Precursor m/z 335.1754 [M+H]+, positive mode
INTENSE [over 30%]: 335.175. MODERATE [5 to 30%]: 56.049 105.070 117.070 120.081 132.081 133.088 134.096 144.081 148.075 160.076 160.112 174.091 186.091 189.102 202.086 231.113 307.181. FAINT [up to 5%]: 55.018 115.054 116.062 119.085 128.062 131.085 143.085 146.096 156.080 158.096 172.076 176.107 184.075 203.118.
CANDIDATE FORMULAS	C21H22N2O2 (0.0 ppm), C14H27F4O2P (-1.1 ppm), C11H20F2N8O2 (+1.2 ppm), C14H22N8S (-2.1 ppm), C16H22F4N2O (+3.9 ppm); 20 CHNOPSFCl formulas within 5 ppm
FORMULA	C21H22N2O2
FRAGMENTS	307.181 C20H23N2O+, 231.113 C13H15N2O2+, 202.086 C12H12NO2+, 174.091 C11H12NO+, 160.112 C11H14N+
NEUTRAL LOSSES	CO (carbon monoxide) to 307.181
NAME	3-(3,4-dihydroisoquinolin-2(1H)-yl)-1-(3,4-dimethylphenyl)pyrrolidine-2,5-dione
SMILES	Cc1ccc(N2C(=O)CC(N3CCc4ccccc4C3)C2=O)cc1C
INSTRUMENT	Orbitrap ID-X
COLLISION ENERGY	stepped or merged NCE 20/45/60
